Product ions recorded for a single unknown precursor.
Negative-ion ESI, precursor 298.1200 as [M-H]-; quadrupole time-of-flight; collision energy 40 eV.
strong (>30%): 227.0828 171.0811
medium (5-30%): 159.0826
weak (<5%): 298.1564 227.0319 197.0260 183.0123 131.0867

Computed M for [M-H]-: 298.1200 + 1.0073 = 299.1273
Of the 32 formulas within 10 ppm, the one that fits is C16H17N3O3 (+1.0 ppm, RDBE 10).
Annotated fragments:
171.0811 C12H11O-, loss of C4H5N3O2
159.0826 C11H11O-, loss of C5H5N3O2
These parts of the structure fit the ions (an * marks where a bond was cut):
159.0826 *c1oc2cc(C)c(C)cc2c1C
Annotated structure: N-(4-ethyl-1,2,5-oxadiazol-3-yl)-3,5,6-trimethyl-1-benzofuran-2-carboxamide (C16H17N3O3), Cc1cc2c(C)c(C(=O)Nc3nonc3CC)oc2cc1C
